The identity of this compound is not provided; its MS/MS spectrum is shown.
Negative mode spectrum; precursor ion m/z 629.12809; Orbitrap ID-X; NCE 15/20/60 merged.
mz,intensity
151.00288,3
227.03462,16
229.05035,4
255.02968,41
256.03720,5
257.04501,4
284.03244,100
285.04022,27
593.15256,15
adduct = [M+Cl]-
formula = C27H30O15
groups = phenol; alcohol; glycoside; benzene ring
smiles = CC1OC(OCC2OC(Oc3c(-c4ccc(O)cc4)oc4cc(O)cc(O)c4c3=O)C(O)C(O)C2O)C(O)C(O)C1O
name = Kaempferol 3-robinobioside
reported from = Ginkgo biloba, Camellia sinensis, Prunus avium and 135 more
